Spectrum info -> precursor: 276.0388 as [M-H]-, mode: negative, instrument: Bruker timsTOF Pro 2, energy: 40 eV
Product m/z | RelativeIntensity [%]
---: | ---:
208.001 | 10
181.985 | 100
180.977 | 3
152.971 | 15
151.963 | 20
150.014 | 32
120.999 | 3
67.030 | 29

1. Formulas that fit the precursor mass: C8H12N3O6P (-1.1 ppm), C11H11N5S2 (+1.8 ppm), C10H7F4N3O2 (-4.9 ppm); 43 CHNOPSFCl formulas within 10 ppm
2. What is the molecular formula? C11H11N5S2
3. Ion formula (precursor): C11H10N5S2-
4. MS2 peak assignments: 181.985 C6H4N3S2-; 150.014 C6H4N3S-; 67.030 C3H3N2-
5. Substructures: thioether, thiophene, pyrazole
6. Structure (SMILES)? n1nc(SCCn2cccn2)[nH]c1-c1cccs1
